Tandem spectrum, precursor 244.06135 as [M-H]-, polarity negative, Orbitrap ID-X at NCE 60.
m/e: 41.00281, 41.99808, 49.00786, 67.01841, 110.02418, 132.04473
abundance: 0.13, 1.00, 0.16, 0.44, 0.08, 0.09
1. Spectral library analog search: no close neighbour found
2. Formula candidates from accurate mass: C11H13F2NOS (+0.1 ppm), C13H11NO4 (-0.7 ppm), C7H12N5O3P (+3.5 ppm), C6H17ClN3O3P (-4.0 ppm), C14H12FNS (+4.8 ppm); 10 CHNOPSFCl formulas within 5 ppm
3. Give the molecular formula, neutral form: C13H11NO4
4. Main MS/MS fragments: 110.02418 C5H4NO2-; 67.01841 C4H3O-; 49.00786 C4H-; 41.99808 CNO-
5. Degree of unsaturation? 9
6. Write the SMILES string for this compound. Cc1ccc(C(=O)O)cc1NC(=O)c1ccco1
